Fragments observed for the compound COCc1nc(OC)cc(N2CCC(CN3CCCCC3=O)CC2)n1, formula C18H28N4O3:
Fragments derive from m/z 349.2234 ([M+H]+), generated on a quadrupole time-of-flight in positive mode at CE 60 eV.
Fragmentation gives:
mz_values <- c(218.129, 190.098, 163.086, 153.090, 152.082, 151.076, 123.056, 122.097, 96.081, 84.081, 82.029, 79.055)
intensity_values <- c(60, 39, 35, 31, 32, 34, 29, 26, 100, 68, 47, 29)
annotation <- c("C12H16N3O+", "C10H12N3O+", "C9H11N2O+", NA, "C7H10N3O+", NA, "C6H7N2O+", "C8H12N+", "C6H10N+", "C5H10N+", "C4H4NO+", "C6H7+")
CCS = 186.3
